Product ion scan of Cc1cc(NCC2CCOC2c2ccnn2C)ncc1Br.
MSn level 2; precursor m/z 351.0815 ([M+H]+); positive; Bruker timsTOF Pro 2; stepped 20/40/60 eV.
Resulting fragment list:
**BIG PEAKS (above 30% of base peak)** 153.103	198.987
**MID-SIZE PEAKS (5-30%)** 122.084	123.092	169.961	351.083
**SMALL PEAKS (below 5%)** 90.034	91.042	94.066	95.060	121.077	135.092	142.950	165.103
Collision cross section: 170.2
